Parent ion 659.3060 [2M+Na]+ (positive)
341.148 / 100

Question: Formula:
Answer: C17H22N2O4
Question: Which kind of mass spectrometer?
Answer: Bruker timsTOF Pro 2
Question: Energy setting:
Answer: 40 eV
Question: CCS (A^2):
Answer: 243.8
